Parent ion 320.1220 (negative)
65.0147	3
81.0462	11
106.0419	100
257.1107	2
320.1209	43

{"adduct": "[M-H]-", "candidate_formulas": "C16H17F2N3O2 (+1.2 ppm), C10H23Cl2F2N5 (-1.8 ppm), C19H16FN3O (+4.8 ppm), C8H22ClF2N7S (-6.6 ppm); 42 CHNOPSFCl formulas within 10 ppm", "formula": "C16H17F2N3O2", "fragments": "81.0462 C4H5N2-", "smiles": "Cc1[nH]ncc1C(=O)NC1(c2ccc(F)cc2F)CCOCC1", "name": "N-[4-(2,4-difluorophenyl)oxan-4-yl]-5-methyl-1H-pyrazole-4-carboxamide", "instrument": "Bruker timsTOF Pro 2", "collision_energy": "stepped 20/40/60 eV", "ccs": "176.1"}
